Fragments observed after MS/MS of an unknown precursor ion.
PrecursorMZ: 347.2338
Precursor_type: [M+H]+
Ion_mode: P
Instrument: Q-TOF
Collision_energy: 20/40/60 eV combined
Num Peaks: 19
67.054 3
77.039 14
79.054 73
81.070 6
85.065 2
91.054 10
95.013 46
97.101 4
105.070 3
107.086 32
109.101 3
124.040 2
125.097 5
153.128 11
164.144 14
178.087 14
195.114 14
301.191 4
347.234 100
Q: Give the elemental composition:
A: C20H30N2O3
Q: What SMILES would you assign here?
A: CCOC1CC(NC2CCN(C(=O)c3ccoc3)CC2)C12CCCC2
